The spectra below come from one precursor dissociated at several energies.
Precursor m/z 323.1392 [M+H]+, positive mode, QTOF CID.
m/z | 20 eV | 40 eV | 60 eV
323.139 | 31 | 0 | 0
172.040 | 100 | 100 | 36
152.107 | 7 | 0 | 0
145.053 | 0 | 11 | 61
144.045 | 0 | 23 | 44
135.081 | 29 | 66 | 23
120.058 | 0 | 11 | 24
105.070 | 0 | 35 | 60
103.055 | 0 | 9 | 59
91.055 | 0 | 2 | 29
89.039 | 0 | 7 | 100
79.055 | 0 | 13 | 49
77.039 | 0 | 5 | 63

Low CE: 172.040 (C10H6NO2+) most intense. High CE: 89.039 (C7H5+) most intense.
Major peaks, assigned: 172.040 C10H6NO2+; 145.053 C9H7NO+; 144.045 C9H6NO+; 135.081 C9H11O+; 120.058 C8H8O+; 105.070 C8H9+; 103.055 C8H7+; 91.055 C7H7+
Elemental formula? C19H18N2O3
Please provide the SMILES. COc1ccc(CCNC(=O)c2c[nH]c(=O)c3ccccc23)cc1
